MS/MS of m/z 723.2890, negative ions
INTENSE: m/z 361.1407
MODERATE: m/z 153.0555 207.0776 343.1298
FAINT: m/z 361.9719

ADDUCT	[2M-H]-
FORMULA	C18H22N2O6
SMILES	COc1cc(NC(=O)CC2(C(=O)O)CCCC2)ccc1N1CCOC1=O
NAME	1-({[3-methoxy-4-(2-oxo-1,3-oxazolidin-3-yl)phenyl]carbamoyl}methyl)cyclopentane-1-carboxylic acid
INSTRUMENT	Bruker timsTOF Pro 2
COLLISION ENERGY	40 eV
CCS	258.9
